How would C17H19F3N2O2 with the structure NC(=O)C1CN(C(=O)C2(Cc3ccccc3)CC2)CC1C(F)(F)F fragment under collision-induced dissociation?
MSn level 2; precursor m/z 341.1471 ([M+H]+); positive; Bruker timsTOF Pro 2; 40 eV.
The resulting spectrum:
91.055 (0.613)
103.055 (0.084)
115.055 (0.042)
116.063 (0.108)
117.070 (0.119) "C9H9+"
129.071 (0.149)
131.086 (1.000)
159.081 (0.131)
